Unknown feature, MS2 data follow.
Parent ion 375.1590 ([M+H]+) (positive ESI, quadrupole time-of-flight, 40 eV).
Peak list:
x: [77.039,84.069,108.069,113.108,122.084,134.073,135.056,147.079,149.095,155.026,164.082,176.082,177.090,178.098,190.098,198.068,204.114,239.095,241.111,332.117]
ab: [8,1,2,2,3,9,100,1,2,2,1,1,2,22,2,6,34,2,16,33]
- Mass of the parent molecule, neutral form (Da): 374.1510
- Molecular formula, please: C19H23ClN4O2
- Index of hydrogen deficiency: 10
- Output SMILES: O=C(c1cc(C2CC2)[nH]n1)N1CCN(CCOc2ccc(Cl)cc2)CC1
- Which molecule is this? 1-[2-(4-chlorophenoxy)ethyl]-4-(5-cyclopropyl-1H-pyrazole-3-carbonyl)piperazine
